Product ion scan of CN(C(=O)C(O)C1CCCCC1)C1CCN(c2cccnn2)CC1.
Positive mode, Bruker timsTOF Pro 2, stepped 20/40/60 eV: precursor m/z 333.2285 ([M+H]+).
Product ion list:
Dominant [above 30% of base peak]: 108.056 / 162.103 / 333.229. Intermediate [5-30%]: 81.045 / 134.072 / 193.145. Minor [below 5%]: 95.085 / 120.058.
